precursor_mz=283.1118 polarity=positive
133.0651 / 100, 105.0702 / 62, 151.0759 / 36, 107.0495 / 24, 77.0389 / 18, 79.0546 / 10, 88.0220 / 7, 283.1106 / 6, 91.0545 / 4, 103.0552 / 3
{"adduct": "[M+H]+", "formula": "C13H18N2O3S", "smiles": "O=C(NCc1ccccc1OCCO)C1CSCN1", "instrument": "Bruker timsTOF Pro 2", "collision_energy": "stepped 20/40/60 eV", "ccs": "161.9"}
